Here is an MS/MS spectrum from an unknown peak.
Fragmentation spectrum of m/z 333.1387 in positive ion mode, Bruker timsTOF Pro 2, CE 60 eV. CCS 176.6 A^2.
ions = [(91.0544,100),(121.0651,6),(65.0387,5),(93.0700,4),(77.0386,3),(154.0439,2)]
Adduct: [M+H]+
Formula: C16H20N4O2S
Groups: amide, methoxy, thioether, benzene ring
Smiles: COc1ccccc1CN(C)C(=O)CSc1nncn1C1CC1
